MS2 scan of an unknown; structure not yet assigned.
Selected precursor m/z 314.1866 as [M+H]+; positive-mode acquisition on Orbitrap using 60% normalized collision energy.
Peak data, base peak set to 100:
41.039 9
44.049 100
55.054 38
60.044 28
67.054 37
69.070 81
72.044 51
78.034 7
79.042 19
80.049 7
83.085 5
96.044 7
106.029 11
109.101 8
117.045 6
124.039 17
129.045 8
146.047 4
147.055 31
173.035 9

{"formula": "C18H23N3O2", "smiles": "CN(CCC1CCCCC1)C(=O)c1cc(-c2cccnc2)on1"}
